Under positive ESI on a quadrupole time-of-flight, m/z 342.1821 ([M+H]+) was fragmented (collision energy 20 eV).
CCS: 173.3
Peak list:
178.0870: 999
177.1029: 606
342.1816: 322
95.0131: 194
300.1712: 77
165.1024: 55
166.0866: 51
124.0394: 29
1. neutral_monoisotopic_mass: 341.1739
2. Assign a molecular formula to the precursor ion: C19H24N3O3+
3. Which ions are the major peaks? 300.1712 C17H22N3O2+, 178.0870 C10H12NO2+, 177.1029 C10H13N2O+, 166.0866 C9H12NO2+, 165.1024 C9H13N2O+, 95.0131 C5H3O2+
4. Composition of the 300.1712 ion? C17H22N3O2+
5. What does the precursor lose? C2H2O (ketene) to 300.1712
6. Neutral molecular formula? C19H23N3O3
7. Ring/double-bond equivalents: 10
8. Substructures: amide; aniline nitrogen; benzene ring; piperidine; furan
9. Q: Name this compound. N-(5-{[1-(furan-3-carbonyl)piperidin-4-yl]amino}-2-methylphenyl)acetamide
10. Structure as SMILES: CC(=O)Nc1cc(NC2CCN(C(=O)c3ccoc3)CC2)ccc1C
